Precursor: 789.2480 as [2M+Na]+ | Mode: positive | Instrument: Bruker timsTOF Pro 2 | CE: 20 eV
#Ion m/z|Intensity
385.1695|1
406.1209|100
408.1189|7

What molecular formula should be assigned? C20H21N3O3S. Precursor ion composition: C40H42N6NaO6S2+.
